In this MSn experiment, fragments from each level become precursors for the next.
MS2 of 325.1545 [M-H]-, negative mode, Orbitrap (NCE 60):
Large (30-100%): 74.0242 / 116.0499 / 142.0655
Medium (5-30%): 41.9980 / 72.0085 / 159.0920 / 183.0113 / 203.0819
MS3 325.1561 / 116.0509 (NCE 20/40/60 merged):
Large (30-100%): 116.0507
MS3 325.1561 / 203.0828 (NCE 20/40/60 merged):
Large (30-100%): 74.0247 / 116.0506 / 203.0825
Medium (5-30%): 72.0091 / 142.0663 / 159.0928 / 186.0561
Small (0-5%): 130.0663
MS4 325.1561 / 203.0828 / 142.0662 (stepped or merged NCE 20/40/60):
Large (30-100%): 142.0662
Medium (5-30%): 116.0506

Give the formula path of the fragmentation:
C19H21N2O3-, minus C11H15NO3 gives C8H6N-
C19H21N2O3-, minus C8H10O gives C11H11N2O2-, minus CH3NO2 gives C10H8N-
1. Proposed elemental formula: C19H22N2O3
2. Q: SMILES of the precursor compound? O=C(CC1=CCCCC1)NC(Cc1c[nH]c2ccccc12)C(=O)O
